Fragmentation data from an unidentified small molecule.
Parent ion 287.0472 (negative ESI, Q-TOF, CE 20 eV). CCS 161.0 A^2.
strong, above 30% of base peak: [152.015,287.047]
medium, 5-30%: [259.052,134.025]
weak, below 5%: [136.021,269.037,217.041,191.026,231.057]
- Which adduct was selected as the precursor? [M-H]-
- Neutral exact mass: 288.0546
- Calculated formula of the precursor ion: C14H8FN2O4-
- Main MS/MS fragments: 259.052 C13H8FN2O3-, 152.015 C7H3FNO2-, 136.021 C7H3FNO-, 134.025 C7H4NO2-
- Suggest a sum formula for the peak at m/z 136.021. C7H3FNO-
- Neutral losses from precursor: CO (carbon monoxide) to 259.052
- Which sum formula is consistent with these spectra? C14H9FN2O4
- Determine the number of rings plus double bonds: 11
- Which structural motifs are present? amide, phenol, benzene ring, furan, aryl fluoride
- SMILES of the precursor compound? O=C(Nc1cc(F)ccc1O)c1ncoc1-c1ccco1
